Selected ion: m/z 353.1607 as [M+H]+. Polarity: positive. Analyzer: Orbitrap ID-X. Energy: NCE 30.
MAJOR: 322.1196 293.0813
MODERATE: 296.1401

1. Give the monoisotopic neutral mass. 352.1535
2. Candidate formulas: C19H20N4O3 (-0.3 ppm), C12H26ClN6O2P (-2.6 ppm), C14H29ClN4S2 (+3.4 ppm), C12H17FN10O2 (+4.0 ppm); 29 CHNOPSFCl formulas within 5 ppm
3. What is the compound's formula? C19H20N4O3
4. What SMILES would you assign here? CNC(=O)N1N=C(c2ccc(N)cc2)c2cc3c(cc2CC1C)OCO3
